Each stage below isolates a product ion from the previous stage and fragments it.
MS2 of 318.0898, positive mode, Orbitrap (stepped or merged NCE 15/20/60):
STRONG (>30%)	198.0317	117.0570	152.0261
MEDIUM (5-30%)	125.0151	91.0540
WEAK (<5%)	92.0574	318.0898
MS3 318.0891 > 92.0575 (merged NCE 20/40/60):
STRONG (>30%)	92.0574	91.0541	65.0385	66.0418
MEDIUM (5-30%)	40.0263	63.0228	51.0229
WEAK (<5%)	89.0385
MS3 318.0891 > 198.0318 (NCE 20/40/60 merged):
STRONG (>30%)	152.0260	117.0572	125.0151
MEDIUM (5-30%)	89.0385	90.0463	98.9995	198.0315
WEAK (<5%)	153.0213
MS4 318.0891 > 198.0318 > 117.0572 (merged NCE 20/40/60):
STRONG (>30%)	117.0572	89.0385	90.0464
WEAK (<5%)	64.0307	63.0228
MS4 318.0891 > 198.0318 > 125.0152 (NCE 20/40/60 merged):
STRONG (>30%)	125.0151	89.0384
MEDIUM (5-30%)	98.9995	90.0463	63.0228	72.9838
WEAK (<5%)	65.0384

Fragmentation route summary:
C17H17ClNO3+ -(C8H8O)-> C9H9ClNO2+ -(CH2ClO2)-> C8H7N+
C17H17ClNO3+ -(C8H8O)-> C9H9ClNO2+ -(C2H3NO2)-> C7H6Cl+
ADDUCT	[M+H]+
FORMULA	C17H16ClNO3
NAME	2-(3-chloro-2-methylanilino)-4-oxo-4-phenylbutanoic acid
SMILES	c1ccccc1C(=O)CC(Nc1cccc(Cl)c1C)C(=O)O
